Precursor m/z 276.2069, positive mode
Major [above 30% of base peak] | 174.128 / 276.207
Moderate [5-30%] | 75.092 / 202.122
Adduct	[M+H]+
Candidate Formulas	C16H25N3O (-0.5 ppm), C13H26FN3O2 (-4.7 ppm)
Formula	C16H25N3O
Precursor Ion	C16H26N3O+
Groups	amide; secondary amine; benzene ring; piperidine
Smiles	CN(C)N(C)C(=O)C1(Cc2ccccc2)CCCNC1
Instrument	Orbitrap ID-X
Collision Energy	20% (normalized)
